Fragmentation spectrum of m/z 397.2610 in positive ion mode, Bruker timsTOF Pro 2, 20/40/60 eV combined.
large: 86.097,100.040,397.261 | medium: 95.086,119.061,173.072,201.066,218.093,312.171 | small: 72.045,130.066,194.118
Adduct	[M+H]+
Neutral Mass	396.2525
Candidate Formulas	C13H33FN10OS (-1.6 ppm), C23H32N4O2 (+3.0 ppm), C18H32F4N4O (+6.3 ppm), C21H31F3N4 (+9.2 ppm); 43 CHNOPSFCl formulas within 10 ppm
Formula	C23H32N4O2
Rdbe	10
Groups	amide, tertiary amine, benzene ring, piperidine
Smiles	O=C(CCc1nc(-c2ccccc2)no1)NCC1(N2CCCCC2)CCCCC1
